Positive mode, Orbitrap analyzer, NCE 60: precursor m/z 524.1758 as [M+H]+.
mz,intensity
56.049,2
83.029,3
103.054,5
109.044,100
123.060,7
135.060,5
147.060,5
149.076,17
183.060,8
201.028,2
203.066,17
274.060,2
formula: C28H27ClF5NO
smiles: c1cc(F)ccc1C(CCCN1CCC(O)(c2ccc(Cl)c(C(F)(F)F)c2)CC1)c1ccc(F)cc1
name: Penfluridol
